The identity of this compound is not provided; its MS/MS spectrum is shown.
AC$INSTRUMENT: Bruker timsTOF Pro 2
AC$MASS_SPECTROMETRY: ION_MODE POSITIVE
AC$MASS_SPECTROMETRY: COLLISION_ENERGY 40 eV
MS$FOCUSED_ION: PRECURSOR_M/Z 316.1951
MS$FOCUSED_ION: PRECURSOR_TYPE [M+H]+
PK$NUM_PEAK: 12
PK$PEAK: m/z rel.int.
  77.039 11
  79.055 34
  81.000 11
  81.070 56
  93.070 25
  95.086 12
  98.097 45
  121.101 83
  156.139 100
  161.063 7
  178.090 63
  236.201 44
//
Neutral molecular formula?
C16H29NO3S
Translate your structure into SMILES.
CS(=O)(=O)C1CCCC(NC(=O)CCC2CCCCC2)C1
Can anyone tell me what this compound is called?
3-cyclohexyl-N-(3-methanesulfonylcyclohexyl)propanamide
